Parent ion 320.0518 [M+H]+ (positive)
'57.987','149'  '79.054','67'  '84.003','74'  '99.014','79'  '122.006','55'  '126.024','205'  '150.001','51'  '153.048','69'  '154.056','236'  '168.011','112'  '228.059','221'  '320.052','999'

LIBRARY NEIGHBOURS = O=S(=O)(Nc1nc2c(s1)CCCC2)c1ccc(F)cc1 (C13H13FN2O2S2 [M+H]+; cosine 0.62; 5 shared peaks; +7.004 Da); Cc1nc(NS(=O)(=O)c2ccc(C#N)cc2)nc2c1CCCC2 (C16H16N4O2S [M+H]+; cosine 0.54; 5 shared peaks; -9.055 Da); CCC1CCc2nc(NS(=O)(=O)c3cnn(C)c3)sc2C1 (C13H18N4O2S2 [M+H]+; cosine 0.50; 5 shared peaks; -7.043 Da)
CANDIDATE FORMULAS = C14H13N3O2S2 (-1.2 ppm), C11H11F2N3O4S (+2.2 ppm), C11H14NO8P (-3.7 ppm); 39 CHNOPSFCl formulas within 5 ppm
FORMULA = C14H13N3O2S2
SMILES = O=S1(=O)N=C(Nc2nc3c(s2)CCCC3)c2ccccc21
INSTRUMENT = Orbitrap ID-X, MSn scans merged into one pseudo-MS2
COLLISION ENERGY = stepped or merged NCE 20/40/60
